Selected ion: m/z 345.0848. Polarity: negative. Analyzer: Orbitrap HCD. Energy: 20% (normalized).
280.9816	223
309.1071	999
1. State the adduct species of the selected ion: [M+Cl]-
2. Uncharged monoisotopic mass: 310.1154
3. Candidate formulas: C13H13F3N6 (+0.1 ppm), C15H16F6 (-0.7 ppm), C13H24FO3PS (-4.5 ppm); 19 CHNOPSFCl formulas within 5 ppm
4. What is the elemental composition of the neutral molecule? C13H13F3N6
5. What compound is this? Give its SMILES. Cn1cc(CCNc2nccn3nc(C(F)(F)F)cc23)cn1
